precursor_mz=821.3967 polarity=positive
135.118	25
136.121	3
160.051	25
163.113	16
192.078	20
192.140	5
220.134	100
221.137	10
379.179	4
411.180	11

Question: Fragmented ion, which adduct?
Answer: [2M+H]+
Question: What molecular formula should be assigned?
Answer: C22H26N4O4
Question: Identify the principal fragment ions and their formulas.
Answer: 220.134 C13H18NO2+; 192.140 C12H18NO+; 192.078 C9H10N3O2+; 163.113 C11H15O+; 160.051 C8H6N3O+; 135.118 C10H15+
Question: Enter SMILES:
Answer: COC(=O)c1n[nH]c2ccc(NC(=O)CNC(=O)C34CC5CC(CC(C5)C3)C4)cc12
Question: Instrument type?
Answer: Bruker timsTOF Pro 2
Question: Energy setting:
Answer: 60 eV
Question: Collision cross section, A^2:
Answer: 283.9
